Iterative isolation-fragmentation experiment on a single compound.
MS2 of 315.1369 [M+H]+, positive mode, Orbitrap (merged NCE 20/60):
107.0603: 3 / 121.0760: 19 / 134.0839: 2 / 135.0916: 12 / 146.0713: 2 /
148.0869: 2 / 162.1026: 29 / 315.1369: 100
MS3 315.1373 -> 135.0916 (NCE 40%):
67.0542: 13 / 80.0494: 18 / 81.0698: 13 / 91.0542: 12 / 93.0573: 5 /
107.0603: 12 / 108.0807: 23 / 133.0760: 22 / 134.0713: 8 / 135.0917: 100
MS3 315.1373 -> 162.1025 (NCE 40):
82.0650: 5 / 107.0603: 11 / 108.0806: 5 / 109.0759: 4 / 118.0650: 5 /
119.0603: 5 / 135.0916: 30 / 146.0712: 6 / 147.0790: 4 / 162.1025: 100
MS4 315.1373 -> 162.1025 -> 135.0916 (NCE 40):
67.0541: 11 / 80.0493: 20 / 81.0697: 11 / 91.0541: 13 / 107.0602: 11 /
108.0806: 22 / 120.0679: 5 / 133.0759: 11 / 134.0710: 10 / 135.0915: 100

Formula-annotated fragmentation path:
C17H20ClN4+ -(C8H8ClN)-> C9H12N3+ -(CHN)-> C8H11N2+
1. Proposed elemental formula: C17H19ClN4
2. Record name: 1-(3-chlorophenyl)-4-{5H,6H,7H-cyclopenta[d]pyrimidin-4-yl}piperazine
3. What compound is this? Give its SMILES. Clc1cccc(N2CCN(c3ncnc4c3CCC4)CC2)c1
